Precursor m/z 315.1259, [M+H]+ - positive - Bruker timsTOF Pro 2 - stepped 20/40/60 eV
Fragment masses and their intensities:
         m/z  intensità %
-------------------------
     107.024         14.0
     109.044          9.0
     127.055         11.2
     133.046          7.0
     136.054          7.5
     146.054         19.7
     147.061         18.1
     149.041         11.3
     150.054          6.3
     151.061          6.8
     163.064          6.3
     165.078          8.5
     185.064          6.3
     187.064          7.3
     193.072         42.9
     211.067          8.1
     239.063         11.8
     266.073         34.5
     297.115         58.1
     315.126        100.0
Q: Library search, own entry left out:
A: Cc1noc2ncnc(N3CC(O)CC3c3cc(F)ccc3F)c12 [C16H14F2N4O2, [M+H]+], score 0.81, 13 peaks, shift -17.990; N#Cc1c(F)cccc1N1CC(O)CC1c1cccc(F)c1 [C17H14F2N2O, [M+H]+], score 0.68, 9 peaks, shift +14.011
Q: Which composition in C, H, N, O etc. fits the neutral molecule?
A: C16H15FN4O2
Q: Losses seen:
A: H2O (water) to 297.115
Q: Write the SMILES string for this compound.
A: n1cnc2onc(C)c2c1N1CC(O)CC1c1ccc(F)cc1
